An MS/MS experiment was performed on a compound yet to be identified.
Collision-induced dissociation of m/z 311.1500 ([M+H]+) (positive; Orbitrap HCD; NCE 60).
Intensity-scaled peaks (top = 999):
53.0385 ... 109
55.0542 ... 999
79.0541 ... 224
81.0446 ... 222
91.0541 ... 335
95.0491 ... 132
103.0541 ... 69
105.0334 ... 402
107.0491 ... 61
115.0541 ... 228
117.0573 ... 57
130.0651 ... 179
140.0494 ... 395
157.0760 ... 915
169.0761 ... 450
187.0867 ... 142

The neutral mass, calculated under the [M+H]+ assumption, is 311.1500 - 1.0073 = 310.1427 Da.
18 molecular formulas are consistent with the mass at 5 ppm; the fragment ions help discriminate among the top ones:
C17H18N4O2 -0.8 ppm, 100%
C8H20FN8O2P -1.2 ppm, 90%
C10H15FN10O +4.2 ppm, 100%
C14H19FN4O3 -4.5 ppm, 83%
Result: C17H18N4O2 (-0.8 ppm, RDBE 11). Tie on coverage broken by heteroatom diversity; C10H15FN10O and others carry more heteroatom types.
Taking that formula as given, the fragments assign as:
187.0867 C11H11N2O+, loss of C6H8N2O
169.0761 C11H9N2+, loss of C6H10N2O2
157.0760 C10H9N2+, loss of C7H10N2O2
140.0494 C10H6N+, loss of C7H13N3O2
105.0334 C7H5O+, loss of C10H14N4O
91.0541 C7H7+, loss of C10H12N4O2; benzyl/tropylium
81.0446 C4H5N2+, loss of C13H14N2O2
79.0541 C6H7+, loss of C11H12N4O2
55.0542 C4H7+, loss of C13H12N4O2
Rough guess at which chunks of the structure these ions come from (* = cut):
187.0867 *Cn1cc(C(O)c2ccccc2)cn1
169.0761 *Cn1cc(C(*)c2ccccc2)cn1
157.0760 *C(c1ccccc1)c1cnn(*)c1
105.0334 *C(O)c1ccccc1
Result: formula C17H18N4O2, SMILES C1CC1Cc1noc(Cn2cc(C(O)c3ccccc3)cn2)n1
